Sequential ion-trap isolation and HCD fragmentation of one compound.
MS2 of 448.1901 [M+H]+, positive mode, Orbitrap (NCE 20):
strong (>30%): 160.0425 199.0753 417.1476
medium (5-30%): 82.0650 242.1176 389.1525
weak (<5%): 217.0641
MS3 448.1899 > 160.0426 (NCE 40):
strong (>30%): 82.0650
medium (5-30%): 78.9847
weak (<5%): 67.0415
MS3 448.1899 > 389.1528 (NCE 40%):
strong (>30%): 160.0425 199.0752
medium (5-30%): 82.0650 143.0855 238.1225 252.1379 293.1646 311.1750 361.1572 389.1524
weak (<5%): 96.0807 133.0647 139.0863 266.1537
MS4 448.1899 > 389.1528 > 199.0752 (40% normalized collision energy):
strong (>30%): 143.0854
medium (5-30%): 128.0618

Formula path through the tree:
C22H30N3O5S+ -(C16H20N2O3)-> C6H10NO2S+
C22H30N3O5S+ -(C2H5NO)-> C20H25N2O4S+ -(C7H14N2O2S)-> C13H11O2+
1. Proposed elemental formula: C22H29N3O5S
2. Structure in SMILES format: CCc1ccc(-c2ccc(C(=O)N(CC(=O)NC)CC3CCN(S(C)(=O)=O)C3)o2)cc1
